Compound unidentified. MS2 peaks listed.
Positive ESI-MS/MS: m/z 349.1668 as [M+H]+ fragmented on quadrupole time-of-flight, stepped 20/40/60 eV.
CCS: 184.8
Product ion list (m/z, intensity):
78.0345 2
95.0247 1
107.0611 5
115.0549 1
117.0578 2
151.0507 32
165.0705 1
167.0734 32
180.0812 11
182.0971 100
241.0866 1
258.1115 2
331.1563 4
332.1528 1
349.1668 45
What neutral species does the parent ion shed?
H2O (water) to 331.1563
Which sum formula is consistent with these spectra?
C20H20N4O2
Enter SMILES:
O=C(NC(Cc1ccccc1)c1ccccn1)c1cc2n(n1)CCCO2
What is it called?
N-[2-phenyl-1-(pyridin-2-yl)ethyl]-5H,6H,7H-pyrazolo[3,2-b][1,3]oxazine-2-carboxamide
